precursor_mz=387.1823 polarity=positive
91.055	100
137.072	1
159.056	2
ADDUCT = [M+H]+
NEUTRAL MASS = 386.1743
FORMULA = C23H22N4O2
PRECURSOR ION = C23H23N4O2+
NAME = (2S,3S)-2-(1-benzyl-1H-pyrazol-4-yl)-N-(5-cyano-2-methylphenyl)oxolane-3-carboxamide
SMILES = Cc1ccc(C#N)cc1NC(=O)C1CCOC1c1cnn(Cc2ccccc2)c1
INSTRUMENT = Bruker timsTOF Pro 2
COLLISION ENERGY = 40 eV
CCS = 196.6
